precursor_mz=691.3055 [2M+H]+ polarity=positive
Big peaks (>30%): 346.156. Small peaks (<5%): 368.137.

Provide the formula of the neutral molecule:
C18H20FN3O3
What's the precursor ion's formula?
C36H41F2N6O6+
Q: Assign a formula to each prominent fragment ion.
346.156 C18H21FN3O3+
Instrument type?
Bruker timsTOF Pro 2
Energy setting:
20 eV
CCS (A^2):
259.6
